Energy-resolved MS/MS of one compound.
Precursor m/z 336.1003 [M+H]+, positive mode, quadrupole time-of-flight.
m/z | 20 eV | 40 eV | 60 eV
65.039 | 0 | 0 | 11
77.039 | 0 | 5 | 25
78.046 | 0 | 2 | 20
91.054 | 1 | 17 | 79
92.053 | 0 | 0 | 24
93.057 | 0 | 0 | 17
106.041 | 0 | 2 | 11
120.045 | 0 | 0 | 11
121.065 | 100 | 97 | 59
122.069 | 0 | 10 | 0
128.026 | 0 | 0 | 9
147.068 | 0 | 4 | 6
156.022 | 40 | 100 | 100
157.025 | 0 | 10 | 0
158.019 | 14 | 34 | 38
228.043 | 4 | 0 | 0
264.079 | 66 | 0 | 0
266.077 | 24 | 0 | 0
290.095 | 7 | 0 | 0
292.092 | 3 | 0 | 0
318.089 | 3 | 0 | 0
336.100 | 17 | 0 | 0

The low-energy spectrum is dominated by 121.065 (C8H9O+), the high-energy spectrum by 156.022 (C7H7ClNO+).
Write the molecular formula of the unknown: C17H18ClNO4. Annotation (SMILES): COc1cccc(COC(C)C(=O)Nc2ccc(O)c(Cl)c2)c1. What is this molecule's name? N-(3-chloro-4-hydroxyphenyl)-2-[(3-methoxyphenyl)methoxy]propanamide.
